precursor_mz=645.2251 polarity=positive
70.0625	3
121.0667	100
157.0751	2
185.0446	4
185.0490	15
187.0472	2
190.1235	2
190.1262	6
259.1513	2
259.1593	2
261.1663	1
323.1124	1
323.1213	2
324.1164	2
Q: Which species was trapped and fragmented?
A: [2M+H]+
Q: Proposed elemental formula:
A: C14H18N4O3S
Q: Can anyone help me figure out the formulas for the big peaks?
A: 185.0490 C6H9N4OS+
Q: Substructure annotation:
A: methoxy, sulfonamide, benzene ring
Q: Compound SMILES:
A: COc1cccc(CS(=O)(=O)NC2CCCn3ncnc32)c1
Q: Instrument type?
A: Bruker timsTOF Pro 2
Q: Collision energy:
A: 60 eV
